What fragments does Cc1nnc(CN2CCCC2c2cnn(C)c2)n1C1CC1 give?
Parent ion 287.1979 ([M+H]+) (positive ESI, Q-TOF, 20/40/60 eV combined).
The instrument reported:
#1 [94.0657, 6] C6H8N+
#2 [95.0613, 62] C5H7N2+
#3 [108.0815, 4] C7H10N+
#4 [120.0687, 3] C7H8N2+
#5 [124.0878, 25] C6H10N3+
#6 [133.0773, 5] C8H9N2+
#7 [135.0925, 38] C8H11N2+
#8 [164.1193, 100] C9H14N3+
#9 [205.1453, 11] C11H17N4+
#10 [287.1980, 10] C15H23N6+
CCS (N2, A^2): 238.6
